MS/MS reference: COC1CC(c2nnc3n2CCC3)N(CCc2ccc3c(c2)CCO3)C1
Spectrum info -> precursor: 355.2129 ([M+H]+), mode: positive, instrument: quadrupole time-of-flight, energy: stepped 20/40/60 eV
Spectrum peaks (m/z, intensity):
91.0547	8	C7H7+
107.0495	4	C7H7O+
110.0716	2	C5H8N3+
119.0858	7	C9H11+
128.0623	3	C10H8+
132.0573	3	C7H6N3+
147.0808	100	C10H11O+
246.1497	88	C15H20NO2+
Ion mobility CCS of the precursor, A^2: 183.9
